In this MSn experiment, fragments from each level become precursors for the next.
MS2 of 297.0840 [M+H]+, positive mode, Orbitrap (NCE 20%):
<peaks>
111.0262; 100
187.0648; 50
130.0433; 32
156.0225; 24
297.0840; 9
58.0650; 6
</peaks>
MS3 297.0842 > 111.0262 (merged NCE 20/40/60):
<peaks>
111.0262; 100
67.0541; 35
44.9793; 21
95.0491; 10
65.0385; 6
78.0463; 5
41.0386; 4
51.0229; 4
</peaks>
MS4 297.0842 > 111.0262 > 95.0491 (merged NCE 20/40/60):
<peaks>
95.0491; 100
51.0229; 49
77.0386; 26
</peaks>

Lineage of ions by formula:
C12H17N4OS2+ -(C6H10N4OS)-> C6H7S+
formula: C12H16N4OS2
smiles: CN(C(=O)Nc1nnc(CC)s1)C(C)c1cccs1
